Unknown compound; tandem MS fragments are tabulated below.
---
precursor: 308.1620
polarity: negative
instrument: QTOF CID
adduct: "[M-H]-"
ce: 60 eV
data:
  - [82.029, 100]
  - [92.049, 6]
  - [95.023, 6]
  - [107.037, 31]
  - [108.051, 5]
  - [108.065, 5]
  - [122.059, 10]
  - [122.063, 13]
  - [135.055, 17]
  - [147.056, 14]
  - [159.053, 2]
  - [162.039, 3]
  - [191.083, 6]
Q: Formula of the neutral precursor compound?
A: C15H23N3O4
Q: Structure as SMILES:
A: Cc1onc(C2CC2)c1C(=O)NC(CO)CN1CCOCC1
